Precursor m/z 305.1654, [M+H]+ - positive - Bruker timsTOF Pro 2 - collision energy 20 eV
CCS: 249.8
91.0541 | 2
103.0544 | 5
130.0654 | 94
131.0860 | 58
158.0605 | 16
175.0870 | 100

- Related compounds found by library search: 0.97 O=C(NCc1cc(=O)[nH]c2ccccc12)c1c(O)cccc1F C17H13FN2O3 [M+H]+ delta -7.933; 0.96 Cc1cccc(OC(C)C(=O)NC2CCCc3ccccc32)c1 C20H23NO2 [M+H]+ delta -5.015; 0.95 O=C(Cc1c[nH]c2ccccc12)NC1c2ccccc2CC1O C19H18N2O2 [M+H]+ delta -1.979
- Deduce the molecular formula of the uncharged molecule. C20H20N2O
- Which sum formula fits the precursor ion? C20H21N2O+
- Notes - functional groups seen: amide; benzene ring; indole
- Any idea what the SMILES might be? O=C(Cc1c[nH]c2ccccc12)NC1(c2ccccc2)CCC1
